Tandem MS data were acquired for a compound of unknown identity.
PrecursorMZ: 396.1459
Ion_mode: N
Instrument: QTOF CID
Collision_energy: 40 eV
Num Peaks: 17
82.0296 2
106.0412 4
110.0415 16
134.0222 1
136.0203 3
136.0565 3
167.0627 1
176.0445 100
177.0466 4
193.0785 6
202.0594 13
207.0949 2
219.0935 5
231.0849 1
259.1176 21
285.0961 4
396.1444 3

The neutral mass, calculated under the [M-H]- assumption, is 396.1459 + 1.0073 = 397.1532 Da.
107 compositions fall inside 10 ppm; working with C18H19F4N5O (+1.5 ppm; RDBE 10).
Breaking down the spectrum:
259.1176 C11H14F3N4-, loss of C7H4FNO
202.0594 C8H7F3N3-, loss of C10H11FN2O
193.0785 C10H10FN2O-, loss of C8H8F3N3
176.0445 C6H5F3N3-, loss of C12H13FN2O
110.0415 C6H5FN-, loss of C12H13F3N4O
Confirmed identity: N-(4-fluorophenyl)-2-{4-[4-methyl-6-(trifluoromethyl)pyrimidin-2-yl]piperazin-1-yl}acetamide, C18H19F4N5O, Cc1cc(C(F)(F)F)nc(N2CCN(CC(=O)Nc3ccc(F)cc3)CC2)n1
